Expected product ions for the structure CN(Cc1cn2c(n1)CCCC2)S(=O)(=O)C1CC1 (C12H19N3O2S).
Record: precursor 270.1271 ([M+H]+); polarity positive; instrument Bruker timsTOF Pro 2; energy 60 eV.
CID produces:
mz,intensity,formula
135.0920,999,C8H11N2+
120.0688,279,C7H8N2+
94.0528,264,C5H6N2+
107.0607,194,C6H7N2+
108.0810,102,
118.0650,89,C8H8N+
93.0576,84,C6H7N+
80.0493,77,
119.0618,76,C7H7N2+
82.0650,69,
91.0542,61,
94.0647,51,
81.0450,49,C4H5N2+
93.0448,48,C5H5N2+
117.0572,40,C8H7N+
133.0769,37,C8H9N2+
106.0652,27,C7H8N+
134.0831,24,C8H10N2+
92.0493,22,C6H6N+
Collision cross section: 159.9
